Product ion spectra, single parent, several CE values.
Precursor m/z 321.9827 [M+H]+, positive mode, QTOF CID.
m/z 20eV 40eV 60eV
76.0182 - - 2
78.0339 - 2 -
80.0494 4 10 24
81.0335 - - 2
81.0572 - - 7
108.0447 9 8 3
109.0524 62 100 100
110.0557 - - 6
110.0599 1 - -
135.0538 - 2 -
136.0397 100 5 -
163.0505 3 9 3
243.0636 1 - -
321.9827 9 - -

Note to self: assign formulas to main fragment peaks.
109.0524 C6H7NO+, 80.0494 C5H6N+
Which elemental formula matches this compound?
C12H8BrN3O3
SMILES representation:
Cn1ccc(-c2nc(-c3ccc(Br)o3)no2)cc1=O
